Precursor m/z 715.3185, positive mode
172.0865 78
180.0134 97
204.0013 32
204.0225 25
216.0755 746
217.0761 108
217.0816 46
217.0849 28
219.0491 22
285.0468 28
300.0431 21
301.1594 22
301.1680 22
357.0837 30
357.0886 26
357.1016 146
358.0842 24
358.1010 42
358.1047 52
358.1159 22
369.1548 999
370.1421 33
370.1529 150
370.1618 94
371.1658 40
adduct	[2M+Na]+
formula	C17H22N4O4
fragments	216.0755 C9H11N3NaO2+
rdbe	9
groups	carboxylic acid, amide, pyrrolidine, furan, pyrazole
smiles	CCN(Cc1ccoc1)C(=O)C1CCC(C(=O)O)N1c1cnn(C)c1
instrument	Bruker timsTOF Pro 2
collision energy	60 eV
ccs	255.2
